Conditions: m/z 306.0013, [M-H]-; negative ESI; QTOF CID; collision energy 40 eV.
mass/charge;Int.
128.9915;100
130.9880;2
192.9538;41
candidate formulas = C11H11ClFNO4S (+1.4 ppm), C7HF4N7O3 (+2.9 ppm), C10H6N5O5P (-6.8 ppm), C11H8ClF2NO5 (+8.7 ppm); 70 CHNOPSFCl formulas within 10 ppm
formula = C11H11ClFNO4S
smiles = O=C(O)C1CCCN1S(=O)(=O)c1ccc(F)c(Cl)c1
